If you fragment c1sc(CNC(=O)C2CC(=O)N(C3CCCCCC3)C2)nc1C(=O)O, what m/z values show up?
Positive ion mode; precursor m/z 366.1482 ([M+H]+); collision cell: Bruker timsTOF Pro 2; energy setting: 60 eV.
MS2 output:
mz,intensity
84.045,12
97.102,5
98.006,7
100.040,2
111.986,24
112.040,8
113.018,4
124.995,3
126.001,3
141.013,10
141.997,100
144.012,8
151.032,4
151.053,2
153.012,7
179.028,3
181.007,2
195.023,23
223.018,30
241.030,3
